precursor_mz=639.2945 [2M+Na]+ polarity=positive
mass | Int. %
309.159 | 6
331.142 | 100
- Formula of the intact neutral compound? C19H20N2O2
- Exercise: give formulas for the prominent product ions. 331.142 C19H20N2NaO2+
- Instrument: Bruker timsTOF Pro 2
- CE: 40 eV
- Collision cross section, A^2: 256.7
